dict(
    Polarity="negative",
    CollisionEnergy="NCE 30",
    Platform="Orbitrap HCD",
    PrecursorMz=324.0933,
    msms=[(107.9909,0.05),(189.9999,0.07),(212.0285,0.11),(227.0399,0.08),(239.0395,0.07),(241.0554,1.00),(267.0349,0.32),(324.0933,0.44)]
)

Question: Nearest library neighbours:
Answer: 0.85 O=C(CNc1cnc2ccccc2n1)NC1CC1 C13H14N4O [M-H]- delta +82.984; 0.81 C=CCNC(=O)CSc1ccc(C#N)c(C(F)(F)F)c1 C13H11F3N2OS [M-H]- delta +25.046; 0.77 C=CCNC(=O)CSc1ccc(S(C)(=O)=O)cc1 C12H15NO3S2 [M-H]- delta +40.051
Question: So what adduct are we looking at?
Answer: [M-H]-
Question: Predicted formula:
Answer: C16H15N5OS
Question: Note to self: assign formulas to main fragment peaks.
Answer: 267.0349 C13H7N4OS-; 241.0554 C12H9N4S-; 239.0395 C12H7N4S-; 227.0399 C11H7N4S-; 212.0285 C11H6N3S-
Question: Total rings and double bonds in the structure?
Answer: 12
Question: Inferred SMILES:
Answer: O=C(CNc1nc(-c2ccccn2)nc2sccc12)NC1CC1
